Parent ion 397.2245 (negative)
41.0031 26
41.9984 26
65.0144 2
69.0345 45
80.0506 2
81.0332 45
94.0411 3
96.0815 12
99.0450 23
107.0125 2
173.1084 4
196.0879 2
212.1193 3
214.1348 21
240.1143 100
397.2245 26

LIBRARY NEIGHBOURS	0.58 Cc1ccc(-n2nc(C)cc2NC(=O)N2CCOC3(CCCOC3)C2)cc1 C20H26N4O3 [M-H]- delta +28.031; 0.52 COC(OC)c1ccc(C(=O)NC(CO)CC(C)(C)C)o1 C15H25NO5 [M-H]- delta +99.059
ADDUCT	[M-H]-
FORMULA	C22H30N4O3
FRAGMENTS	240.1143 C14H14N3O-; 81.0332 C3H3N3-; 69.0345 C4H5O-
DIAGNOSTIC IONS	41.9984 = cyanate
GROUPS	urea; benzene ring; morpholine; pyrazole
SMILES	CC(C)c1ccc(Cn2nccc2NC(=O)N2CCOC3(CCCOC3)C2)cc1
INSTRUMENT	Orbitrap ID-X, MSn scans merged into one pseudo-MS2
COLLISION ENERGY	NCE 20/40/45/60 merged
